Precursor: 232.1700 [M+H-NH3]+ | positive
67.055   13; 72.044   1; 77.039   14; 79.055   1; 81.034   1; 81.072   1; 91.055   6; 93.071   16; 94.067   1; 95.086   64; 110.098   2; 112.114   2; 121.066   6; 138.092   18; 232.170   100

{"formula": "C15H24N2O", "groups": "amide, primary amine", "smiles": "NC1CC2CC(C(=O)NC3CCC=CCC3)CC12", "instrument": "Bruker timsTOF Pro 2", "collision_energy": "stepped 20/40/60 eV"}
